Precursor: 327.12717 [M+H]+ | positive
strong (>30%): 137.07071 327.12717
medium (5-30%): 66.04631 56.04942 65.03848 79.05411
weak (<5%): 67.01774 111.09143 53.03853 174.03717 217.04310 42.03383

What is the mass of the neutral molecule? 326.1201. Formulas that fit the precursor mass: C9H19F5N4OS (-0.2 ppm), C17H18N4OS (-0.7 ppm), C9H22N6O3S2 (+1.3 ppm), C12H22O10 (-4.3 ppm); 25 CHNOPSFCl formulas within 5 ppm. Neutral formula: C17H18N4OS. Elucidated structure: Cc1nn(C)c(C)c1C(=O)NCc1cncc(-c2cccs2)c1. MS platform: Orbitrap ID-X, MSn scans merged into one pseudo-MS2. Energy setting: merged NCE 20/40/45/60.
